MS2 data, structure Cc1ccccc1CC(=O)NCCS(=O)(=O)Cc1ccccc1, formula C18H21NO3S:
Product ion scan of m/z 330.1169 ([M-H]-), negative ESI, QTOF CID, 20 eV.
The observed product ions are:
63.963	18
155.017	100
169.033	8
181.033	4
330.121	3
